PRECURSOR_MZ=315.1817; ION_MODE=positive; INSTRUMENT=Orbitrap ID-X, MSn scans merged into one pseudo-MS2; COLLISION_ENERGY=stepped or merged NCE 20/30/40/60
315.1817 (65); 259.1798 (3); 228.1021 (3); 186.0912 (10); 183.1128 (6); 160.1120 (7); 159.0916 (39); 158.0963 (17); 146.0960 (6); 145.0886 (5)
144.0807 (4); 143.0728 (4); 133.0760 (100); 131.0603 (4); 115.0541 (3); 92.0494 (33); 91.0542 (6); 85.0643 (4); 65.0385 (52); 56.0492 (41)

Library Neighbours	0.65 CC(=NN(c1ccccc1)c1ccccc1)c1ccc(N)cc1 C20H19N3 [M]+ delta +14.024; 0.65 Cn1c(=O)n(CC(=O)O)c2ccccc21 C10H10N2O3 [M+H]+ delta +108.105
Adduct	[M+H]+
Neutral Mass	314.1743
Formula	C17H22N4O2
Fragments	183.1128 C9H15N2O2+, 159.0916 C10H11N2+, 158.0963 C11H12N+, 133.0760 C8H9N2+, 131.0603 C8H7N2+, 92.0494 C6H6N+, 65.0385 C5H5+, 56.0492 C3H6N+
Smiles	Cc1nc2ccccc2n1C1CN(C(=O)NCC2CCCO2)C1
